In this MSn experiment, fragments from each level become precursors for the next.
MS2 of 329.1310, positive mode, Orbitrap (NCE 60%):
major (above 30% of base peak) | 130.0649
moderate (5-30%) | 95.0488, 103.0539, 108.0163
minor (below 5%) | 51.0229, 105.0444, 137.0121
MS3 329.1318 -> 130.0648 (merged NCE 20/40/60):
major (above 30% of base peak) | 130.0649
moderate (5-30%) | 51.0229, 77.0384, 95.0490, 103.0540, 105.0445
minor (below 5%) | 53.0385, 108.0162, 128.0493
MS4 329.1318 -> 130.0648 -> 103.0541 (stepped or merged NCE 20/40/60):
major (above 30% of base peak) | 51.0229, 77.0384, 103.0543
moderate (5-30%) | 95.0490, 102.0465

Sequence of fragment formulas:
C18H21N2O2S+ -(C9H13NO2S)-> C9H8N+ -(CHN)-> C8H7+
Precursor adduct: [M+H]+
Candidate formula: C18H20N2O2S
Output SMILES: Cc1ccc(CNC(=O)CCSCc2c[nH]c3ccccc23)o1
